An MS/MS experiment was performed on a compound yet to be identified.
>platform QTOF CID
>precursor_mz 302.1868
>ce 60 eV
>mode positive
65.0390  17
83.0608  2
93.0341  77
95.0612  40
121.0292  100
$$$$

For [M+H]+ the neutral molecule weighs 302.1868 - 1.0073 = 301.1795.
Taking C17H23N3O2 from the 15 candidates at 10 ppm (+1.6 ppm error, RDBE 8).
Product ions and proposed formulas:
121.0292 C7H5O2+, loss of C10H19N3
95.0612 C5H7N2+, loss of C12H17NO2
93.0341 C6H5O+, loss of C11H19N3O
65.0390 C5H5+, loss of C12H19N3O2
Conclusion: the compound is CN(Cc1nccn1C)C(=O)c1ccc(OC(C)(C)C)cc1, formula C17H23N3O2.
